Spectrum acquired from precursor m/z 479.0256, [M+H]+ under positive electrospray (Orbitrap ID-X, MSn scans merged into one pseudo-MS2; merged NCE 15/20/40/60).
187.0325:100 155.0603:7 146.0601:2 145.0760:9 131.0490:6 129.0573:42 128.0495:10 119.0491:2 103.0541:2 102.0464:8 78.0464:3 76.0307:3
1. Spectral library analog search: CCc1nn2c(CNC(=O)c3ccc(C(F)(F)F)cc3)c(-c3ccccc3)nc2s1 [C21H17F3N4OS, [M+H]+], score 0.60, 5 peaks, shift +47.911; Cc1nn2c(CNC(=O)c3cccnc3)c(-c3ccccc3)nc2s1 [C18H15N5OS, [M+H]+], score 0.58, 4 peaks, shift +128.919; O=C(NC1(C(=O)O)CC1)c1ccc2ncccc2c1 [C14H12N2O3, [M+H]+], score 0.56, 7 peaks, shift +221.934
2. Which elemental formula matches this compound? C21H17Cl3N4OS
3. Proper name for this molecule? salubrinal
4. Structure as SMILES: O=C(C=Cc1ccccc1)NC(NC(=S)Nc1cccc2cccnc12)C(Cl)(Cl)Cl
